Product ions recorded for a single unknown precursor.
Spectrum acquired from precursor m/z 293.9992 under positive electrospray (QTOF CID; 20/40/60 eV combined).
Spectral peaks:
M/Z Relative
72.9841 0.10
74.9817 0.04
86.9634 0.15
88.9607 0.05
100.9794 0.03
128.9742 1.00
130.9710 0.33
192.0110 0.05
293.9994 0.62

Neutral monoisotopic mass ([M+H-CH3OH]+): 293.9992 + 31.0189 = 325.0181 Da
Accurate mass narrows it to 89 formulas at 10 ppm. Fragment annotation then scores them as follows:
C12H6ClF2N5O2 +1.0 ppm, 98%
C14H12ClNO4S +1.8 ppm, 95%
C13H12NO5PS +2.3 ppm, 98%
C9H7ClF3N5O3 -2.5 ppm, 98%
Fragment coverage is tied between C14H12ClNO4S and C12H6ClF2N5O2; the assignment is C14H12ClNO4S (+1.8 ppm, RDBE 9).
Diagnostic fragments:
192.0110 C9H6NO2S+, loss of C4H3ClO
128.9742 C5H2ClO2+, loss of C8H7NOS
100.9794 C4H2ClO+, loss of C9H7NO2S
72.9841 C3H2Cl+, loss of C10H7NO3S
Q: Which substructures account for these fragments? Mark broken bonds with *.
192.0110 *C(=O)Nc1sc2c(c1C(*)=O)CCC2
128.9742 *C(=O)c1ccoc1Cl
100.9794 *c1ccoc1Cl
Spectrum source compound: COC(=O)c1c(NC(=O)c2ccoc2Cl)sc2c1CCC2, C14H12ClNO4S.
